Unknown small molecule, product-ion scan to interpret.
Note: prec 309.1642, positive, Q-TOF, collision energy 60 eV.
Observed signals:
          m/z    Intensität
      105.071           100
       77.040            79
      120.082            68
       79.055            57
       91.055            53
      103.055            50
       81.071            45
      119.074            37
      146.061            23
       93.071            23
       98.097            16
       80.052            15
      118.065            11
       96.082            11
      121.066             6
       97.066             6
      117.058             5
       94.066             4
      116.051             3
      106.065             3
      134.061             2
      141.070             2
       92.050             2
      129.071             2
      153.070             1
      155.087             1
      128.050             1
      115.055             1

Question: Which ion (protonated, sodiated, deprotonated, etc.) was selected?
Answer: [M+H]+
Question: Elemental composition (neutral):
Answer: C16H24N2O2S
Question: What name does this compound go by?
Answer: 3-({3-[(methylsulfanyl)methyl]phenyl}methyl)-1-[(1r,4r)-4-hydroxycyclohexyl]urea
Question: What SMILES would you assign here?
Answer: CSCc1cccc(CNC(=O)NC2CCC(O)CC2)c1
